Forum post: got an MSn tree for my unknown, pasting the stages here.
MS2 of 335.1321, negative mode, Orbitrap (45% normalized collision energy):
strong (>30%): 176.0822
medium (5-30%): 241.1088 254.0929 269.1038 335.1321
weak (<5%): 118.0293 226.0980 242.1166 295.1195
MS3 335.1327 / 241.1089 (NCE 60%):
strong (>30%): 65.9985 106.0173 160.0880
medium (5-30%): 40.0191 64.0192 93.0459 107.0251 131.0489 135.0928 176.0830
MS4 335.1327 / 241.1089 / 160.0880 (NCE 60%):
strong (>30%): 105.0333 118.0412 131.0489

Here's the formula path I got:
C16H17F2N4O2-, minus C3H4F2O gives C13H13N4O-, minus C4H3NO gives C9H10N3-
1. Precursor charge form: [M-H]-
2. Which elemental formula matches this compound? C16H18F2N4O2
3. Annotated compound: N-(5-cyclopentyl-1H-pyrazol-3-yl)-6-(2,2-difluoroethoxy)pyridine-3-carboxamide
4. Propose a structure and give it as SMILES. O=C(Nc1cc(C2CCCC2)[nH]n1)c1ccc(OCC(F)F)nc1
